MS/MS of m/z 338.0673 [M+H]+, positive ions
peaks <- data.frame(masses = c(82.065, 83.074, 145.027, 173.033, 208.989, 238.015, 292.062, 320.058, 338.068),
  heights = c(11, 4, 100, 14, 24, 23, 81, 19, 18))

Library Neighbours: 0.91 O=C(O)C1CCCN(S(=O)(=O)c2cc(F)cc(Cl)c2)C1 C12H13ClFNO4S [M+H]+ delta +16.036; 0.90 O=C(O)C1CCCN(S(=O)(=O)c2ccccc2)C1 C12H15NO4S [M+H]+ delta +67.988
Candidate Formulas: C13H14F3NO4S (+1.4 ppm), C13H12ClN5O4 (+6.7 ppm), C12H16FNO7S (-9.3 ppm); 92 CHNOPSFCl formulas within 10 ppm
Formula: C13H14F3NO4S
Smiles: O=C(O)C1CCN(S(=O)(=O)c2cccc(C(F)(F)F)c2)CC1
Instrument: Bruker timsTOF Pro 2
Collision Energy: stepped 20/40/60 eV
Ccs: 166.3
